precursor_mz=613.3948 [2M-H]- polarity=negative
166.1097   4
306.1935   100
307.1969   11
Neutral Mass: 307.2008
Formula: C15H25N5O2
Smiles: CC(C(=O)N1CCCCC1Cc1nn[nH]n1)C1CCOCC1
Instrument: Bruker timsTOF Pro 2
Collision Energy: 40 eV
Ccs: 246.1
